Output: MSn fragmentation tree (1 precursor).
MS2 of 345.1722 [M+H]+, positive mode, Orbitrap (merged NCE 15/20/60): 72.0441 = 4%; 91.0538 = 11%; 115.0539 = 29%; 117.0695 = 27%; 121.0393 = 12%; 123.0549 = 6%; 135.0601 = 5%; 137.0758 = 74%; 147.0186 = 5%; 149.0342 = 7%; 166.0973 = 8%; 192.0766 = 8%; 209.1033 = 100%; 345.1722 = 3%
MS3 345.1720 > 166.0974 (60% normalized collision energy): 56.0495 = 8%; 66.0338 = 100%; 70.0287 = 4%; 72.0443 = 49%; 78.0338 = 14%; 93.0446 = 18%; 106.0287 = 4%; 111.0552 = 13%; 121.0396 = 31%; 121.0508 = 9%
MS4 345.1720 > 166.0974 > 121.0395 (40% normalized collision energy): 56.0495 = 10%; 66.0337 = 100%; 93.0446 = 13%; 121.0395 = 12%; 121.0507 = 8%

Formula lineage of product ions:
C18H22FN4O2+ -(C10H10FNO)-> C8H12N3O+ -(C2H7N)-> C6H5N2O+
Q: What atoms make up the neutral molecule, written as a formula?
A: C18H21FN4O2
Q: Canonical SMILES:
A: Cc1cc(F)ccc1C(C)NC(=O)Nc1ccc(C(=O)N(C)C)cn1
